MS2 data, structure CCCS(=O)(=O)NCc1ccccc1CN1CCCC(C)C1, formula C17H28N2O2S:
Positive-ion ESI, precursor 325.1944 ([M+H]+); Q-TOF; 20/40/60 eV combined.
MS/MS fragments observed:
77.0388 = 4 <C6H5+>
91.0549 = 17 <C7H7+>
93.0706 = 9 <C7H9+>
98.0970 = 3 <C6H12N+>
100.1128 = 3 <C6H14N+>
105.0706 = 22 <C8H9+>
106.0682 = 7
117.0580 = 3 <C8H7N+>
118.0660 = 39 <C8H8N+>
120.0816 = 26 <C8H10N+>
133.1021 = 4
149.0716 = 3
202.1596 = 6 <C14H20N+>
226.0892 = 2 <C11H16NO2S+>
325.1950 = 100 <C17H29N2O2S+>
